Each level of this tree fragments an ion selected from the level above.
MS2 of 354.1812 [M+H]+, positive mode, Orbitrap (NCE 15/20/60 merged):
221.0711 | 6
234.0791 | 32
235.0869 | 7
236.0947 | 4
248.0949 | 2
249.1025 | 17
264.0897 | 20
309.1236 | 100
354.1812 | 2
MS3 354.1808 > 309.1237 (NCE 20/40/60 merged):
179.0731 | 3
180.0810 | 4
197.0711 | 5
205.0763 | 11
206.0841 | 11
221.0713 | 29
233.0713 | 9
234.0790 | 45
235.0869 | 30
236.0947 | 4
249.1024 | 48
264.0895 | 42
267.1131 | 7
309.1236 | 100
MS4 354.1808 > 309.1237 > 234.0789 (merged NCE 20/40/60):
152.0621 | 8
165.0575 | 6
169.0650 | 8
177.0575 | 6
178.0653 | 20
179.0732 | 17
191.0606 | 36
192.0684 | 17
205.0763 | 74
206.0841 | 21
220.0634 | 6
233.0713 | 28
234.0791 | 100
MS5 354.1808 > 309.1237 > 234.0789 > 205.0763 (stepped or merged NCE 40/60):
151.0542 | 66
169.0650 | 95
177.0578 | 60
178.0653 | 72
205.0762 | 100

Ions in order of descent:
C20H24N3O3+ -(C2H7N)-> C18H17N2O3+ -(C3H7O2)-> C15H10N2O+ -(CHO)-> C14H9N2+
FORMULA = C20H23N3O3
CLASS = Organoheterocyclic compounds > Pyridines and derivatives > Phenylpyridines
SMILES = COc1cc(-c2cn(C)c(=O)c3cnccc23)cc(OC)c1CN(C)C
